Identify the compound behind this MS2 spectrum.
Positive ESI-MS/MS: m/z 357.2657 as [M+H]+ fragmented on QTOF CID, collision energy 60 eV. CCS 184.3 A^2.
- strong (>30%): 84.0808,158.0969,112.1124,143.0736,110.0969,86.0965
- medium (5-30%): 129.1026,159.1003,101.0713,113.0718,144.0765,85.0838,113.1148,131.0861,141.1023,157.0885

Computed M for [M+H]+: 357.2657 - 1.0073 = 356.2584
Against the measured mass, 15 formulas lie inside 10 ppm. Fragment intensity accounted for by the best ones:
C18H33FN4O2 -0.9 ppm, 78%
C21H32N4O +2.3 ppm, 93%
C19H37N2O2P -2.4 ppm, 72%
C14H29FN10 +6.6 ppm, 67%
best_formula=C21H32N4O ppm_error=+2.3 rdbe=8
Annotated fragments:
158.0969 C11H12N+, loss of C10H21N3O
143.0736 C10H9N+, loss of C11H24N3O
129.1026 C6H13N2O+, loss of C15H20N2
113.0718 C5H9N2O+, loss of C16H24N2
112.1124 C7H14N+, loss of C14H19N3O
110.0969 C7H12N+, loss of C14H21N3O
101.0713 C4H9N2O+, loss of C17H24N2
86.0965 C5H12N+, loss of C16H21N3O
84.0808 C5H10N+, loss of C16H23N3O
So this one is 3-ethyl-1-[2-(6-methyl-1H-indol-3-yl)ethyl]-3-[3-(pyrrolidin-1-yl)propyl]urea, C21H32N4O, with SMILES CCN(CCCN1CCCC1)C(=O)NCCc1c[nH]c2cc(C)ccc12.
